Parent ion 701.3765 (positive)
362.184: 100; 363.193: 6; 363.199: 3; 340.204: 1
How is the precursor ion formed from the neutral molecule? [2M+Na]+. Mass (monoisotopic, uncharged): 339.1947. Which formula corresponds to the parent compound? C20H25N3O2. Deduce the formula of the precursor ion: C40H50N6NaO4+. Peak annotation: 362.184 C20H25N3NaO2+. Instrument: Bruker timsTOF Pro 2. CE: 40 eV. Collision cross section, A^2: 269.8.
